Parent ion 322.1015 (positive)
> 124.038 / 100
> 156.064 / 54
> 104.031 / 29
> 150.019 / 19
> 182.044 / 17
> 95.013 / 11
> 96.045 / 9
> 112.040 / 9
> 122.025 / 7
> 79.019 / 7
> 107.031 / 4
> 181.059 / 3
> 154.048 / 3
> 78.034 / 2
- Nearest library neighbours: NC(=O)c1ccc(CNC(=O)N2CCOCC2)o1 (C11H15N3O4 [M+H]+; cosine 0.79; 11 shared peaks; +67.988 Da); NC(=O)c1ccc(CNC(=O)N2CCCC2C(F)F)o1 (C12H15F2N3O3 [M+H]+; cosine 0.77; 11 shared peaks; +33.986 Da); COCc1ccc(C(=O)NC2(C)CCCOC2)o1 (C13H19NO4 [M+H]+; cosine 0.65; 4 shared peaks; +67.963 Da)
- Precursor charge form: [M+H]+
- What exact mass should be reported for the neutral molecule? 321.0936
- Neutral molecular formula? C12H14F3N3O4
- Precursor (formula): C12H15F3N3O4+
- MS2 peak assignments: 156.064 C5H9F3NO+; 124.038 C6H6NO2+; 107.031 C4H5F2O+; 104.031 C4H4F2N+; 96.045 C5H6NO+
- RDBE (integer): 6
- What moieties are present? amide; methoxy; urea; furan; trifluoromethyl
- SMILES: COC1(C(F)(F)F)CN(C(=O)NCc2ccc(C(N)=O)o2)C1
- Which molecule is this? N-[(5-carbamoylfuran-2-yl)methyl]-3-methoxy-3-(trifluoromethyl)azetidine-1-carboxamide
- Instrument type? Bruker timsTOF Pro 2
- Energy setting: 40 eV
- Collision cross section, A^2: 168.1
